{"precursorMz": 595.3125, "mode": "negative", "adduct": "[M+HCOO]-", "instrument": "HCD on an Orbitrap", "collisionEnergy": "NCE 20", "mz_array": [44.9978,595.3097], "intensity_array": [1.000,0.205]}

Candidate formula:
C30H46O9
NPClassifier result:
Terpenoids / Steroids / Cardenolides
Structure, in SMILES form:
O1CC(C2CCC3(O)C4CCC5CC(OC6OC(C)C(O)C(OC)C6O)CC(O)C5(C)C4CCC23C)=CC1=O
Molecule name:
Acovenoside A
Where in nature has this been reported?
Acokanthera oppositifolia, Acokanthera schimperi, Acokanthera oblongifolia and others
